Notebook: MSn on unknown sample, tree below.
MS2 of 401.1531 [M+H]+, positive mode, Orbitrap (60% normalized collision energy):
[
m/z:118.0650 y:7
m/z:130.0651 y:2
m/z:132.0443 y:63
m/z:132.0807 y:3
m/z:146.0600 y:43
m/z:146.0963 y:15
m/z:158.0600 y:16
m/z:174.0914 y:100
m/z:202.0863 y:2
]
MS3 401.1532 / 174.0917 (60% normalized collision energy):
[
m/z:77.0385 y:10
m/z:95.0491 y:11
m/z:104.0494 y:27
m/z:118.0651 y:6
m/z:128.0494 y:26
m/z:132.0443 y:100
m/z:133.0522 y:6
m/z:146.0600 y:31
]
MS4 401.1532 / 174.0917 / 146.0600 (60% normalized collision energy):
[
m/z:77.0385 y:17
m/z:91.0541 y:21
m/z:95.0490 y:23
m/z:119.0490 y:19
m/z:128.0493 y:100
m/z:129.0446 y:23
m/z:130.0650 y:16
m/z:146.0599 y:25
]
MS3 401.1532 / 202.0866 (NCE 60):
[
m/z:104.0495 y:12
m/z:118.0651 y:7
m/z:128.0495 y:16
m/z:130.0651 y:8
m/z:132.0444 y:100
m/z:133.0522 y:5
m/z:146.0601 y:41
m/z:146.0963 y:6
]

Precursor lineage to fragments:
C21H25N2O4S+, minus C10H13NO3S gives C11H12NO+, minus C2H4 gives C9H8NO+
C21H25N2O4S+, minus C9H13NO2S gives C12H12NO2+
Best-fit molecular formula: C21H24N2O4S. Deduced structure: CC(C)c1cccc(S(=O)(=O)NC(=O)CCC2Cc3ccccc3NC2=O)c1.
